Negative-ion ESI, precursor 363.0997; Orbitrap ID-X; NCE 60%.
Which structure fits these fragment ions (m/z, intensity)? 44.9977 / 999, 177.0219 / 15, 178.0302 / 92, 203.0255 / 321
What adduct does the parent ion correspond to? [M+HCOO]-
Give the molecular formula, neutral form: C16H15FN2O4
Chemical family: Quinolines and derivatives / Quinoline carboxylic acids
Which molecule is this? Pazufloxacin
Best-matching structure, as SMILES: C1(C)COc2c(C3(N)CC3)c(F)cc3c(=O)c(C(=O)O)cn1c23
